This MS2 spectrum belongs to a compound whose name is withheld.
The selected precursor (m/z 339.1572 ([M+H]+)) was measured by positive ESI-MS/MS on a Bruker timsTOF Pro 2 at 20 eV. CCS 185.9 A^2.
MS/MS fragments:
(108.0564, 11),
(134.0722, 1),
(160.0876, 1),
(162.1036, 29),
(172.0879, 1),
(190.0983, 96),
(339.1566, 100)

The [M+H]+ assignment implies a neutral mass of 339.1572 - 1.0073 = 338.1499 Da.
There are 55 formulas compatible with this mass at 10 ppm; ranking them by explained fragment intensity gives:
C19H21F3O2 +1.7 ppm, 100%
C17H18N6O2 +2.4 ppm, 100%
C12H19ClN10 +4.9 ppm, 100%
C21H22O4 -5.6 ppm, 100%
C16H22N2O6 +6.3 ppm, 100%
Spectrum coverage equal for C17H18N6O2 and C21H22O4. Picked C17H18N6O2, +2.4 ppm, RDBE 12.
Which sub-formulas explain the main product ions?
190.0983 C10H12N3O+, loss of C7H7N3O
162.1036 C9H12N3+, loss of C8H7N3O2
108.0564 C5H6N3+, loss of C12H13N3O2
Structural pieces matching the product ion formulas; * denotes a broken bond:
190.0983 *C(=O)C1CCN(c2cnccn2)CC1
162.1036 *C1CCN(c2cnccn2)CC1
Final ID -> Cc1noc2ncc(NC(=O)C3CCN(c4cnccn4)CC3)cc12 | C17H18N6O2
